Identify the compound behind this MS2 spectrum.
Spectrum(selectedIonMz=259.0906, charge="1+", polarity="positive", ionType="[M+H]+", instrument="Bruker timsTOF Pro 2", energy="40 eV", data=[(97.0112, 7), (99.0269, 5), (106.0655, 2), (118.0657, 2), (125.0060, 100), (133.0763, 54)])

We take [M+H]+, so the intact neutral weighs 259.0906 - 1.0073 = 258.0833 Da.
Of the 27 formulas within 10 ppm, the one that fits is C14H14N2OS (+2.5 ppm, RDBE 9).
Taking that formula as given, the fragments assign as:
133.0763 C8H9N2+, loss of C6H6OS
125.0060 C6H5OS+, loss of C8H10N2
99.0269 C5H7S+, loss of C9H8N2O
97.0112 C5H5S+, loss of C9H10N2O
Proposed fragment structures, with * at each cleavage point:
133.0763 *Nc1ccc2c(c1)CCN2
125.0060 *C(=O)c1ccc(C)s1
99.0269 *c1ccc(C)s1
97.0112 *c1ccc(C)s1
The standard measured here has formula C14H14N2OS and structure Cc1ccc(C(=O)Nc2ccc3c(c2)CCN3)s1.
